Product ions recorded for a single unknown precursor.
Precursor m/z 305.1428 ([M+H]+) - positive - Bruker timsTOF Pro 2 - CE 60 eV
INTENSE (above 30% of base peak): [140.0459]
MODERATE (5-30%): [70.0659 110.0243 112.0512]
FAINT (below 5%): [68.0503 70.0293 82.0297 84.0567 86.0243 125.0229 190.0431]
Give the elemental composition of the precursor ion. C12H19F2N4O3+
Fragment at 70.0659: C4H8N+
What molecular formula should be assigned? C12H18F2N4O3
Top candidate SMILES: CCOC1CCN(C(=O)Nc2cc(OC(F)F)n(C)n2)C1
